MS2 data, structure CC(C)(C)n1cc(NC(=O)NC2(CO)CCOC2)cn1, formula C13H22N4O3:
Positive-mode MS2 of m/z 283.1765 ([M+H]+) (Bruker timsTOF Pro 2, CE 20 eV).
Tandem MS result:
LOW (≤ 5 %): 101.0601 [C5H9O2+]; 209.1037 [C9H13N4O2+]
MID (5–30 %): 110.0353 [C4H4N3O+]; 118.0866 [C5H12NO2+]; 283.1766 [C13H23N4O3+]
HIGH (> 30 %): 227.1145 [C9H15N4O3+]
Ion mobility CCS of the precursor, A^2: 173.4
